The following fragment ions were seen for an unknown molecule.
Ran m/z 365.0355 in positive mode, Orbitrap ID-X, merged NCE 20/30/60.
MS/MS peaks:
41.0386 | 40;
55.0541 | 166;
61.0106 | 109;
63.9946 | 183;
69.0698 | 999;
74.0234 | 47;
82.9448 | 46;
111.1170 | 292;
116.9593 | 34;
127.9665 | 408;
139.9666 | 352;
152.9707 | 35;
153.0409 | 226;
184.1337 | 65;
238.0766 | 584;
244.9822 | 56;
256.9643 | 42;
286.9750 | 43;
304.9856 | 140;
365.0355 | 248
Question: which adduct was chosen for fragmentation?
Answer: [M+H]+
Question: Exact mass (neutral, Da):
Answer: 364.0279
Question: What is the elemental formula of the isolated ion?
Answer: C12H21Cl4N2O2+
Question: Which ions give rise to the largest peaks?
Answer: 238.0766 C10H18Cl2NO+, 184.1337 C10H18NO2+, 139.9666 C3H4Cl2NO+, 127.9665 C2H4Cl2NO+, 111.1170 C8H15+, 69.0698 C5H9+, 63.9946 CH3ClN+, 55.0541 C4H7+
Question: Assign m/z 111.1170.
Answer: C8H15+
Question: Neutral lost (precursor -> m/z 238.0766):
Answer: C2H3Cl2NO
Question: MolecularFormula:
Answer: C12H20Cl4N2O2
Question: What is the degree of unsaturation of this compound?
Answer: 2
Question: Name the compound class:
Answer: Carboxylic acids and derivatives / Carboxylic acid derivatives
Question: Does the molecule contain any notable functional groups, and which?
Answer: amide; long alkyl chain
Question: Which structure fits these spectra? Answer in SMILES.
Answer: O=C(NCCCCCCCCNC(=O)C(Cl)Cl)C(Cl)Cl
